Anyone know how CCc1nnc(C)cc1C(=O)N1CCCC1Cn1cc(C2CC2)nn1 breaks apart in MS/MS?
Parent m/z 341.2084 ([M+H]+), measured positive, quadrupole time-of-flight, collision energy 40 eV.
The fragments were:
77.0397 (17), 91.0551 (12), 93.0707 (17), 121.0772 (5, C7H9N2+), 122.0843 (5, C7H10N2+), 123.0922 (4, C7H11N2+), 135.0927 (4, C8H11N2+), 136.1003 (7), 149.0719 (15, C8H9N2O+), 151.0874 (5, C8H11N2O+), 204.1139 (12, C11H14N3O+), 232.1453 (100, C13H18N3O+)
CCS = 182.3
